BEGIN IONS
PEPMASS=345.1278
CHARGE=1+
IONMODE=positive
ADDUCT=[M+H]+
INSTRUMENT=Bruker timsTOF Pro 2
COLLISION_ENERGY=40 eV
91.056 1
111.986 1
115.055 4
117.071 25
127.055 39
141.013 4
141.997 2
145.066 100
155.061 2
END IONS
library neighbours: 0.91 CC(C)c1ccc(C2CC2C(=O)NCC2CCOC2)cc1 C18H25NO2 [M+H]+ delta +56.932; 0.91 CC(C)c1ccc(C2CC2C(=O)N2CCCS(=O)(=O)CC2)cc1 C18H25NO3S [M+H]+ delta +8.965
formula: C18H20N2O3S
precursor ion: C18H21N2O3S+
fragments: 145.066 C10H9O+, 127.055 C10H7+, 117.071 C9H9+
groups: carboxylic acid, amide, benzene ring, thiazole
smiles: c1cc(C2CC2C(=O)NCc2nc(C(=O)O)cs2)ccc1C(C)C
